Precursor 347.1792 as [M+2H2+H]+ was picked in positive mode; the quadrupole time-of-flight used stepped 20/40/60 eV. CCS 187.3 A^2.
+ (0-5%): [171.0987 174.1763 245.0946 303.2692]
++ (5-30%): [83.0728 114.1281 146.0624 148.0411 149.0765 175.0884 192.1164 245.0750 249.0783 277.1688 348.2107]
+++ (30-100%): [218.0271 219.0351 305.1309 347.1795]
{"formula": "C19H22N2O2S", "smiles": "CC1CC2CCC(C1)N2Cc1csc(-c2ccc(C(=O)O)cc2)n1", "name": "4-[4-({3-methyl-8-azabicyclo[3.2.1]octan-8-yl}methyl)-1,3-thiazol-2-yl]benzoic acid"}
